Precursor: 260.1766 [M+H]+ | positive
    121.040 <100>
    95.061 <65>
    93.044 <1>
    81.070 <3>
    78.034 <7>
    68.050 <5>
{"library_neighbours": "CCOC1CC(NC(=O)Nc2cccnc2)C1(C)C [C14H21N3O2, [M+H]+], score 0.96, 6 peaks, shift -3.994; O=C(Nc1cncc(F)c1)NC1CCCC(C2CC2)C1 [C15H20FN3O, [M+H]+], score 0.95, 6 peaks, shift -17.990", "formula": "C15H21N3O", "smiles": "O=C(Nc1cccnc1)NC1CCCC(C2CC2)C1", "instrument": "Bruker timsTOF Pro 2", "collision_energy": "40 eV", "ccs": "173.8"}
